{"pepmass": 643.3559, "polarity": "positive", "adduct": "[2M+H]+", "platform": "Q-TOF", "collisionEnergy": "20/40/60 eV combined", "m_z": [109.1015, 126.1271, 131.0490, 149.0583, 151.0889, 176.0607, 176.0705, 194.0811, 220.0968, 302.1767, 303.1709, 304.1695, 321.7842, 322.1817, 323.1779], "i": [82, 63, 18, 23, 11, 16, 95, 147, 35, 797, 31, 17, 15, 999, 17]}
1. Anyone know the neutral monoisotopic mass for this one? 321.1740
2. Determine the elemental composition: C18H24FNO3
3. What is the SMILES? CC(NC(=O)CCc1ccc(C(=O)O)cc1)C1CCC(F)CC1
